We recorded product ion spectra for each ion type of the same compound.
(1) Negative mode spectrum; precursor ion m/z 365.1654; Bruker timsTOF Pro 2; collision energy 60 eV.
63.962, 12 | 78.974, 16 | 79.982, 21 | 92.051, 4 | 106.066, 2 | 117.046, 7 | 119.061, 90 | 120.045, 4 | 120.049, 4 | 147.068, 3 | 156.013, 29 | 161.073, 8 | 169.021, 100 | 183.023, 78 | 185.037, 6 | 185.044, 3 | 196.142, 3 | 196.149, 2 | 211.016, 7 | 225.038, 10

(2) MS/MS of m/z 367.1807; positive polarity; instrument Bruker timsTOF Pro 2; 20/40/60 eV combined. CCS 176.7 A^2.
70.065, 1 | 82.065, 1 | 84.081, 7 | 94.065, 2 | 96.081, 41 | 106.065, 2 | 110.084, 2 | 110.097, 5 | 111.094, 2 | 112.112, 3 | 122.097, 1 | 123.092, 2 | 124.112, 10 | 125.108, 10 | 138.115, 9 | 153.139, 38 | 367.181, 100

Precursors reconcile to 366.1727 from 365.1654 as [M-H]-; 366.1734 from 367.1807 as [M+H]+.
1. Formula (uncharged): C17H26N4O3S
2. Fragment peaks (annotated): from the [M-H]- precursor, 183.023 C7H7N2O2S-; 156.013 C6H6NO2S-; 119.061 C7H7N2-; 79.982 H2NO2S-; 78.974 HNO2S-
3. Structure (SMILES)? CC1CN2CCCC2CN1CC(=O)NCc1ccc(S(N)(=O)=O)cc1
